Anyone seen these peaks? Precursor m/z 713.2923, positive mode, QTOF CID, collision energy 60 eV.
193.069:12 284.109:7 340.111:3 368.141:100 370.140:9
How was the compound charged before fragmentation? [2M+Na]+. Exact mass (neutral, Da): 345.1511. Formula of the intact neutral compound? C18H23N3O2S.
